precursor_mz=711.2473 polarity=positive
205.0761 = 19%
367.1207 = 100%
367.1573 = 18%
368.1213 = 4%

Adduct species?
[2M+Na]+
Q: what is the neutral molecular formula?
C17H20N4O2S
Precursor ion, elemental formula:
C34H40N8NaO4S2+
Canonical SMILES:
O=C(CNC(=O)c1ccccn1)NCCc1nc2c(s1)CCCC2
Instrument:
Bruker timsTOF Pro 2
Energy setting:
60 eV
Collision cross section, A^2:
259.8
